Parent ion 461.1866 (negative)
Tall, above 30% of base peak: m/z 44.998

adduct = [M+HCOO]-
formula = C21H28N4O3S
groups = amide; sulfonamide; benzene ring; piperidine; imidazole
name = 2-(1-{[1-(PROPAN-2-YL)-1H-IMIDAZOL-4-YL]SULFONYL}PIPERIDINE-4-CARBONYL)-1,2,3,4-TETRAHYDROISOQUINOLINE
smiles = CC(C)n1cnc(S(=O)(=O)N2CCC(C(=O)N3CCc4ccccc4C3)CC2)c1
instrument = Orbitrap ID-X
collision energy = NCE 15
